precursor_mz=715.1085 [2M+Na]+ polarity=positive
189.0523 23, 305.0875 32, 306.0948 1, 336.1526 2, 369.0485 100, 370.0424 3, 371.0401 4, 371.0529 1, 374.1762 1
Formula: C14H13F3N2O3S
Smiles: FC(F)(F)COc1ccc(CS(=O)(=O)c2ncc(C)cn2)cc1
Instrument: Bruker timsTOF Pro 2
Collision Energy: stepped 20/40/60 eV
Ccs: 244.8
